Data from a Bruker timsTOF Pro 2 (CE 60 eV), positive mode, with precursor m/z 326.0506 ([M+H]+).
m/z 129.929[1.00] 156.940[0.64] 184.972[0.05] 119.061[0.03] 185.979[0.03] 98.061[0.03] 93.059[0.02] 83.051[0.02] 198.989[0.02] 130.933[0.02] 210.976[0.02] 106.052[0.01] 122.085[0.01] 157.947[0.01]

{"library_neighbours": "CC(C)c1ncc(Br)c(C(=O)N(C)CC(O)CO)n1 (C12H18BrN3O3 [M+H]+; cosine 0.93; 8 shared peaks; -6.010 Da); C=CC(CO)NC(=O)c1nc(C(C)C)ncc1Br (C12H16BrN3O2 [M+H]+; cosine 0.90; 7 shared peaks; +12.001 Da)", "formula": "C13H16BrN3O2", "smiles": "CC(C)c1ncc(Br)c(C(=O)NC2C3COCC32)n1"}
